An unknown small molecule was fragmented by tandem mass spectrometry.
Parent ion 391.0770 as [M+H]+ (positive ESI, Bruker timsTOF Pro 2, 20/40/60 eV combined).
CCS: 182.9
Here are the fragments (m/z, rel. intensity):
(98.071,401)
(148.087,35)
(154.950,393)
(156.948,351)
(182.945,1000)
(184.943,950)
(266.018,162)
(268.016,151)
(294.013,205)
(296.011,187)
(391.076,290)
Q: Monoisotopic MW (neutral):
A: 390.0691
Q: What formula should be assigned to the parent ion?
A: C17H20BrN4O2+
Q: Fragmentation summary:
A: 294.013 C13H13BrNO2+, 266.018 C12H13BrNO+, 182.945 C7H4BrO+, 154.950 C6H4Br+, 148.087 C8H10N3+, 98.071 C4H8N3+
Q: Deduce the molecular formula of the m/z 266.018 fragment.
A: C12H13BrNO+
Q: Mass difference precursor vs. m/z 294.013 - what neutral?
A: C4H7N3
Q: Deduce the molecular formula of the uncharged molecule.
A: C17H19BrN4O2
Q: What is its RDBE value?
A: 10
Q: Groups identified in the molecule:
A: amide, benzene ring, piperidine, pyrazole, aryl bromide
Q: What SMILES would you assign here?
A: C1(C(=O)Nc2ccn(C)n2)CCN(C(=O)c2ccc(Br)cc2)CC1
